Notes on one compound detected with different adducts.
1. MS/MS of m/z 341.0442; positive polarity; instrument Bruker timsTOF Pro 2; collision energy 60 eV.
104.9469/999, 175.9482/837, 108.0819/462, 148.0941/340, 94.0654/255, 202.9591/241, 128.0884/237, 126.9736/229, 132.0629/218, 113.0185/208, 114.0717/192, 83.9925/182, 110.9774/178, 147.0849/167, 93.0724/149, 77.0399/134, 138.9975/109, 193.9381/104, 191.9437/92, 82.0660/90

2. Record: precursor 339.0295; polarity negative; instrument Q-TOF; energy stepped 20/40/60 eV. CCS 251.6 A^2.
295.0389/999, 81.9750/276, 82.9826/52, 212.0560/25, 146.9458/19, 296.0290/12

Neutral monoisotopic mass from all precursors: 340.0369 from 341.0442 as [M+H]+; 340.0368 from 339.0295 as [M-H]-.
{"formula": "C11H14F2N2O4S2", "fragments": "from the [M-H]- precursor, 295.0389 C10H13F2N2O2S2-, 81.9750 C3NS-", "smiles": "C1(C)CN(S(=O)(=O)c2csnc2C(=O)O)CC(C)C1(F)F"}
